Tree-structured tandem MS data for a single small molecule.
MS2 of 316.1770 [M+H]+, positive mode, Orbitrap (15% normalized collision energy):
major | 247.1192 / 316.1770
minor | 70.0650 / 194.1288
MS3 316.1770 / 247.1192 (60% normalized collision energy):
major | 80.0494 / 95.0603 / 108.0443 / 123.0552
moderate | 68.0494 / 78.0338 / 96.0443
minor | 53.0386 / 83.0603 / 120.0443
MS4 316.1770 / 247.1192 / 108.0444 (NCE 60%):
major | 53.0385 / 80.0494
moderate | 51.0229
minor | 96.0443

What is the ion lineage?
C16H22N5O2+, minus C4H7N gives C12H15N4O2+, minus C6H9N3O gives C6H6NO+
formula	C16H21N5O2
smiles	Cc1cnn(CC(=O)NCc2ccncc2OC2CCNC2)c1
